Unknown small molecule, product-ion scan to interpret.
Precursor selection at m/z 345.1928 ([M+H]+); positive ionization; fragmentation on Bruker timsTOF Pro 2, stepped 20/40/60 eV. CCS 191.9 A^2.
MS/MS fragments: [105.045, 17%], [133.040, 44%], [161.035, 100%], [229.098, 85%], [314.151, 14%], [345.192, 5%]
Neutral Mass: 344.1848
Precursor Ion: C18H25N4O3+
Formula: C18H24N4O3
Groups: amide, benzene ring, imidazole
Smiles: CNC(=O)CCN(C)C(=O)c1ccc2c(c1)[nH]c(=O)n2C1CCCC1
